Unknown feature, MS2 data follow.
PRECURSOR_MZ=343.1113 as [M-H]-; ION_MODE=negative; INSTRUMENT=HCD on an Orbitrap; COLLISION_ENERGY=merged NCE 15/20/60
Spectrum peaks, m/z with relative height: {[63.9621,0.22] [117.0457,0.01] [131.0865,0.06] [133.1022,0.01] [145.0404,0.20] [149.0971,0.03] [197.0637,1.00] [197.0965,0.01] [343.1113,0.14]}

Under [M-H]-, neutral M equals 343.1113 + 1.0073 = 344.1186 Da.
Entry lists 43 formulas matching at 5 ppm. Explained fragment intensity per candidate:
C12H21N6O2PS +0.4 ppm, 99%
C11H17FN8O2S +1.9 ppm, 100%
C18H20N2O3S -2.6 ppm, 100%
Parsimony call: C18H20N2O3S (-2.6 ppm, RDBE 10) beats C11H17FN8O2S, which covers the fragments equally but needs more heteroatom kinds.
Going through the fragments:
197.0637 C10H13O2S-, loss of C8H6N2O
145.0404 C8H5N2O-, loss of C10H14O2S
131.0865 C10H11-, loss of C8H8N2O3S
63.9621 O2S-, loss of C18H19N2O
Substructures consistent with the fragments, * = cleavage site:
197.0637 *S(=O)(=O)c1ccc(C(C)CC)cc1
145.0404 *N1CC(=O)Nc2ccccc21
131.0865 *c1ccc(C(C)CC)cc1
Formula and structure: C18H20N2O3S; CCC(C)c1ccc(S(=O)(=O)N2CC(=O)Nc3ccccc32)cc1
